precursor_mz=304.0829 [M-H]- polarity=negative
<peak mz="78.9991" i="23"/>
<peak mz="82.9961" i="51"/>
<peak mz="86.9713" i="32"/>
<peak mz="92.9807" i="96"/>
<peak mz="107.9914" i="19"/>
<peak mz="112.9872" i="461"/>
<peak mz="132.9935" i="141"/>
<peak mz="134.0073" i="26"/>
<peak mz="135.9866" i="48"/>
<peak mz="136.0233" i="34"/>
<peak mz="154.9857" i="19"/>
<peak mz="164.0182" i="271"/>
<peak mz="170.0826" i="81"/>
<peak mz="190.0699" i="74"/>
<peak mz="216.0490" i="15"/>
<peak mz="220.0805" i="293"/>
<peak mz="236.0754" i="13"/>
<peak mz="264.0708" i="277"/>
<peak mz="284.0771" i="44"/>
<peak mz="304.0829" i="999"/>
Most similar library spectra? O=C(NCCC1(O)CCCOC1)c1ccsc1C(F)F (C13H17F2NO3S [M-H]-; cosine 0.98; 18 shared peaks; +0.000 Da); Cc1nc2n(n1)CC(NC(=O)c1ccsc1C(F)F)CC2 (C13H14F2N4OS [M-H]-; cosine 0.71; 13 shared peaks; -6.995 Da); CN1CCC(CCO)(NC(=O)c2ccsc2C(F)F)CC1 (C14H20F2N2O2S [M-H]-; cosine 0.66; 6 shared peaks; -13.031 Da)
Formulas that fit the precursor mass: C13H17F2NO3S (+1.5 ppm), C9H16N5O5P (+4.2 ppm), C7H18F2N5O2PS (+4.9 ppm); 47 CHNOPSFCl formulas within 10 ppm
Assigned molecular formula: C13H17F2NO3S
Neutral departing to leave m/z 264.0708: F2H2
How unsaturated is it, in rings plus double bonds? 5
Proposed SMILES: O=C(NCCC1(O)CCOCC1)c1ccsc1C(F)F
Instrument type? Bruker timsTOF Pro 2
Energy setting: stepped 20/40/60 eV
CCS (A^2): 167.2
